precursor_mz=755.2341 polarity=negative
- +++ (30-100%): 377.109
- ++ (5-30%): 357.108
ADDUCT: [2M-H]-
NEUTRAL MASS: 378.1191
FORMULA: C19H17F3N2O3
PRECURSOR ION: C38H33F6N4O6-
INSTRUMENT: Bruker timsTOF Pro 2
COLLISION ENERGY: 20/40/60 eV combined
CCS: 261.8
